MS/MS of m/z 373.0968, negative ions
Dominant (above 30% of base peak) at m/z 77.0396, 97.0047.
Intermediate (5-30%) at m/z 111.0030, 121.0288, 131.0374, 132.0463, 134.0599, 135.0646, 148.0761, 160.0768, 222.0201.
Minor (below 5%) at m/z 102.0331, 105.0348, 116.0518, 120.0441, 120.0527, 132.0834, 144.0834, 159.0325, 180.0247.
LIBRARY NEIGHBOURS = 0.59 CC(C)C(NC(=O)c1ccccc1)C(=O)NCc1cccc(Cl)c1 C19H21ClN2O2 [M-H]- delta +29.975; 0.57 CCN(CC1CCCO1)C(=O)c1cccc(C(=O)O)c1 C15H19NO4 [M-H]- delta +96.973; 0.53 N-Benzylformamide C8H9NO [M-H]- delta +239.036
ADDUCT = [M-H]-
FORMULA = C19H19ClN2O4
FRAGMENTS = 160.0768 C10H10NO-; 144.0834 C10H10N-; 132.0463 C8H6NO-; 111.0030 C6H4Cl-; 77.0396 C6H5-
SMILES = CCN(CC(=O)NCc1ccc(Cl)cc1)C(=O)c1ccc(C(=O)O)cc1
NAME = 4-[({[(4-chlorophenyl)methyl]carbamoyl}methyl)(ethyl)carbamoyl]benzoic acid
INSTRUMENT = Bruker timsTOF Pro 2
COLLISION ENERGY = 60 eV
CCS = 191.2
